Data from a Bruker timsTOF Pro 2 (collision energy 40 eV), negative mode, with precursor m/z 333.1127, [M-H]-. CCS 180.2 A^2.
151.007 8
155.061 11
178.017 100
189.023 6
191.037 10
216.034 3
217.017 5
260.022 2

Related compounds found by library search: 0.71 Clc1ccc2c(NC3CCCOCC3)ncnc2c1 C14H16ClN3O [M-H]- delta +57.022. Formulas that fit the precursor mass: C16H19ClN4O2 (+1.0 ppm), C13H20ClFN4O3 (-2.5 ppm), C14H23FN2O2S2 (+4.4 ppm), C16H24ClFO2S (+9.0 ppm); 76 CHNOPSFCl formulas within 10 ppm. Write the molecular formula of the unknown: C16H19ClN4O2. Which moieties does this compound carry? amide; pyridine; aryl chloride. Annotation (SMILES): CCN(CC)C(=O)CCC(=O)Nc1ccc2cc(Cl)cnc2n1.
